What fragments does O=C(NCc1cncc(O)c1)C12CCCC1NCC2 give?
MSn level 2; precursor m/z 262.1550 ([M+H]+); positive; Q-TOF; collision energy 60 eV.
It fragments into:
77.039 8 C6H5+
79.055 10 C6H7+
80.050 10 C5H6N+
81.071 23 C6H9+
82.066 100 C5H8N+
91.055 11 C7H7+
93.071 8 C7H9+
94.065 7 C6H8N+
96.044 5 C5H6NO+
108.045 6 C6H6NO+
108.081 11 C7H10N+
110.097 94 C7H12N+
